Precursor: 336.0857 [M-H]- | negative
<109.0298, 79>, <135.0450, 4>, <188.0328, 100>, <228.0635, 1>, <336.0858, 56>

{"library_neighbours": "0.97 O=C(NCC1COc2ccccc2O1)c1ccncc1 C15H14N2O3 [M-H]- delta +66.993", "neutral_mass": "337.0926", "formula": "C17H14F3NO3", "rdbe": "10", "groups": "amide, benzene ring, trifluoromethyl", "smiles": "O=C(NCC1COc2ccccc2O1)c1ccc(C(F)(F)F)cc1", "instrument": "Bruker timsTOF Pro 2", "collision_energy": "20 eV", "ccs": "177.5"}
